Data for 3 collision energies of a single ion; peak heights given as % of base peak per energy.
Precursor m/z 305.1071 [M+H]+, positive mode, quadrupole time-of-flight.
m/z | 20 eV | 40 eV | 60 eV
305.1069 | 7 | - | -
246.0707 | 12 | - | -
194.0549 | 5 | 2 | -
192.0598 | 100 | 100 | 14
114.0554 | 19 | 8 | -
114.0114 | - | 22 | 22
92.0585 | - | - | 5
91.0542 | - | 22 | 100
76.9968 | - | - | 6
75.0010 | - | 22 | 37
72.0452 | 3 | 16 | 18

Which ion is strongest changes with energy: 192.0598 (C9H10N3S+) at the low end, 91.0542 (C7H7+) at the high end.
Formula: C14H16N4O2S
Smiles: C(C)(=O)NCCC(=O)Nc1nnc(Cc2ccccc2)s1
